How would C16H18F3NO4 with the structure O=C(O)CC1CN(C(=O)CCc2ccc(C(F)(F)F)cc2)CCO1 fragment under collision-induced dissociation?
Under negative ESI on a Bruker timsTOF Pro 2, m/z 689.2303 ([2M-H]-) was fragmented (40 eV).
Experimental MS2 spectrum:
[
144.067 = 5 (C6H10NO3-)
217.048 = 25
344.112 = 100 (C16H17F3NO4-)
]
